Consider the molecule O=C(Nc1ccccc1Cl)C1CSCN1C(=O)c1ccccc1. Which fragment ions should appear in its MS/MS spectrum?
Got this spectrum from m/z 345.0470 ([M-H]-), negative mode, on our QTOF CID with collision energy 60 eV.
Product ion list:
**5–30 %** 119.050, 116.051, 90.035, 137.005, 137.010
**> 30 %** 84.975, 126.011, 146.061
Collision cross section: 177.4
